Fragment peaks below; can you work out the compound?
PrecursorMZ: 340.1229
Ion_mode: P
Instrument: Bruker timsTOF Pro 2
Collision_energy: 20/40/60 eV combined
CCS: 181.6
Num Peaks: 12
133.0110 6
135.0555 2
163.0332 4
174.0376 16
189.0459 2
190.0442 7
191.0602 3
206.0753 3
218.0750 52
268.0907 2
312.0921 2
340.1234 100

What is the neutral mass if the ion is [M+H]+? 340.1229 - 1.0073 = 339.1156 Da.
Mass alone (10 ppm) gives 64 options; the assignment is C17H17N5OS, error +0.7 ppm, RDBE 12.
Explaining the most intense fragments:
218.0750 C11H12N3S+, loss of C6H6N2O
190.0442 C9H8N3S+, loss of C8H10N2O
174.0376 C10H8NS+, loss of C7H10N4O
163.0332 C8H7N2S+, loss of C9H11N3O
The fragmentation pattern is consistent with O=c1[nH]cnc2c1CCN(c1ncnc3sc4c(c13)CCCC4)C2, formula C17H17N5OS.
